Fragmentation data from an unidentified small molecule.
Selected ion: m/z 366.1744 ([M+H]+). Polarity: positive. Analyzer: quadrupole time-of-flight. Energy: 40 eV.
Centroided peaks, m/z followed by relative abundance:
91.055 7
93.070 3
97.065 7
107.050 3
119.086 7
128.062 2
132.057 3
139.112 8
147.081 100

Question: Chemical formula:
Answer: C19H27NO4S
Question: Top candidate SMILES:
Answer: CC1(C)CN(S(=O)(=O)CCc2ccc3c(c2)CCO3)C1C1CCCO1
